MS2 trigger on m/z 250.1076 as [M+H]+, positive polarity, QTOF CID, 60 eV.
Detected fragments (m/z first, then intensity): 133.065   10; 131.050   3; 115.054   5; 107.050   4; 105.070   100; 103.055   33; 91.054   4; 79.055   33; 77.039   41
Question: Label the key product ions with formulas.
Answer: 133.065 C9H9O+; 115.054 C9H7+; 107.050 C7H7O+; 105.070 C8H9+; 103.055 C8H7+; 91.054 C7H7+; 79.055 C6H7+; 77.039 C6H5+
Question: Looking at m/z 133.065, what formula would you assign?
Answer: C9H9O+
Question: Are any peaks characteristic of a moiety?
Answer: 91.054 = benzyl/tropylium; 77.039 = phenyl
Question: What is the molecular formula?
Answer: C13H15NO4
Question: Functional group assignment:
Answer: carboxylic acid, amide, benzene ring
Question: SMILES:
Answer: O=C(O)CCNC(=O)C1CCOc2ccccc21
